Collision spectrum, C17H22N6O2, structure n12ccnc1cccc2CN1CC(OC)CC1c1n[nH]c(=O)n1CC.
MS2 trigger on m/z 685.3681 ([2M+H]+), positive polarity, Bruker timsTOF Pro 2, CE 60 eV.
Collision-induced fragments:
strong (>30%): 343.1884
medium (5-30%): 119.0618 131.0614
weak (<5%): 225.1354 311.1620
CCS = 246.4
